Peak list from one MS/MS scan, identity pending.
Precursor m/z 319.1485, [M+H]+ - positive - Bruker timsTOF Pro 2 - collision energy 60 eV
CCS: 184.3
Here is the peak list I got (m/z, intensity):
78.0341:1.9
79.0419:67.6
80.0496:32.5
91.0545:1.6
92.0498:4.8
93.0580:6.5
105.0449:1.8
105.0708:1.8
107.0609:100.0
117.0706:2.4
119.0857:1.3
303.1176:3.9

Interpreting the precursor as [M+H]+ gives M = 319.1485 - 1.0073, i.e. 318.1412 Da.
formula_candidates=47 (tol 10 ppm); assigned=C17H22N2O2S; error=+3.2 ppm; rdbe=8
What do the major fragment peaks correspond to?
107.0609 C6H7N2+, loss of C11H16O2S
93.0580 C6H7N+, loss of C11H16NO2S
92.0498 C6H6N+, loss of C11H17NO2S
80.0496 C5H6N+, loss of C12H17NO2S
79.0419 C5H5N+, loss of C12H18NO2S
Explained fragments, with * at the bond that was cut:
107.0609 *NCc1cccnc1
93.0580 *Cc1cccnc1
92.0498 *Cc1cccnc1
80.0496 *c1cccnc1
With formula C17H22N2O2S, the structure that explains the spectrum is c1(C)ccc(C(C)(C)C)cc1S(=O)(=O)NCc1cccnc1.
Similar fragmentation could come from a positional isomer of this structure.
